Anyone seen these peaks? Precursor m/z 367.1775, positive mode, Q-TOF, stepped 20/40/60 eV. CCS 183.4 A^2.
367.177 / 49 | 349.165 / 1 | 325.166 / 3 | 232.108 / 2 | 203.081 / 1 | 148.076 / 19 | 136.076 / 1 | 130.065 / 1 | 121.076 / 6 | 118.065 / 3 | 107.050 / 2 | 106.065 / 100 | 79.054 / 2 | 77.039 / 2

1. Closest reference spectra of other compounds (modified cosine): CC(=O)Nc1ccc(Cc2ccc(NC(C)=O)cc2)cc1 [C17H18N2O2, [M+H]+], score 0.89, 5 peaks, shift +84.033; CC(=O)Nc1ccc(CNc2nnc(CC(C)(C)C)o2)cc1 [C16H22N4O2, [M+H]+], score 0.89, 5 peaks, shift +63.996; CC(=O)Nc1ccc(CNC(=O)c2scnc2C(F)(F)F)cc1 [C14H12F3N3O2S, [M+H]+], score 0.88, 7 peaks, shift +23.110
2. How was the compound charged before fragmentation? [M+H]+
3. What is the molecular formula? C20H22N4O3
4. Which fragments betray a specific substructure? 77.039 = phenyl
5. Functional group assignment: amide, lactam, benzene ring, pyridine
6. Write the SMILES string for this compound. CC(=O)Nc1ccc(CNC(=O)C2CC(=O)N(C)C2c2cccnc2)cc1
